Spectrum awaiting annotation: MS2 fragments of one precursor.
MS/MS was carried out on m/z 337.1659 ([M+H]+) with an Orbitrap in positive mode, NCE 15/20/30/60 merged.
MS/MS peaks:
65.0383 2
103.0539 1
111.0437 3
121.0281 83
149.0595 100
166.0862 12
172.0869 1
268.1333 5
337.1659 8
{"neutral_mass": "336.1586", "precursor_ion": "C19H21N4O2+", "fragments": "166.0862 C9H12NO2+; 149.0595 C9H9O2+; 121.0281 C7H5O2+", "formula": "C19H20N4O2", "rdbe": "12", "groups": "amide; benzene ring", "smiles": "CCOc1ccc(C(=O)NC(Cn2nccn2)c2ccccc2)cc1"}
